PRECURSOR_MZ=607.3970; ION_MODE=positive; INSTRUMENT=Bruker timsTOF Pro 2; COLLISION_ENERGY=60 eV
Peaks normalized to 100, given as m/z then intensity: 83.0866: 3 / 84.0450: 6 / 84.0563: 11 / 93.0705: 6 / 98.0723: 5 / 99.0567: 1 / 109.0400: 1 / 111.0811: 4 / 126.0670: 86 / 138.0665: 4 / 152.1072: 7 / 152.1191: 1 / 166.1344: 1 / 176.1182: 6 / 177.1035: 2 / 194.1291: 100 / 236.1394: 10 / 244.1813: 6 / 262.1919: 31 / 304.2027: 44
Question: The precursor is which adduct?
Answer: [2M+H]+
Question: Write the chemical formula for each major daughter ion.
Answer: 304.2027 C17H26N3O2+, 194.1291 C10H16N3O+, 126.0670 C5H8N3O+
Question: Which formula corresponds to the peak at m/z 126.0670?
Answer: C5H8N3O+
Question: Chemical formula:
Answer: C17H25N3O2
Question: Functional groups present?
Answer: lactam
Question: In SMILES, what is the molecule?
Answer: O=C1CC(c2noc(CCC3CCC3)n2)CN1CC1CCC1
